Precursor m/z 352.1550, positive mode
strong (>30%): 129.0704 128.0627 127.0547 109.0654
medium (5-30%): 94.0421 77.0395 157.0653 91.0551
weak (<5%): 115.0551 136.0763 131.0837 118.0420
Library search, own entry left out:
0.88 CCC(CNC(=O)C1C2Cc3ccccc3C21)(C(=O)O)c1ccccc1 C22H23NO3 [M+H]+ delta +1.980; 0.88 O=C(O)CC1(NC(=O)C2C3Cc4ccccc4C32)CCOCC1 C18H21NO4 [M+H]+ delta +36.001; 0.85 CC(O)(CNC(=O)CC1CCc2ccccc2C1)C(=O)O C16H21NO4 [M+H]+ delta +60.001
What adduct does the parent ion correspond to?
[M+H]+
Formula:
C21H21NO4
Label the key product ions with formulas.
129.0704 C10H9+; 128.0627 C10H8+; 127.0547 C10H7+; 109.0654 C7H9O+; 94.0421 C6H6O+
functional_groups:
carboxylic acid; amide; methoxy; benzene ring
Proposed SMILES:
COc1cccc(C(CC(=O)O)NC(=O)C2C3Cc4ccccc4C32)c1
Instrument:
Bruker timsTOF Pro 2
CE:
60 eV
CCS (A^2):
191.8
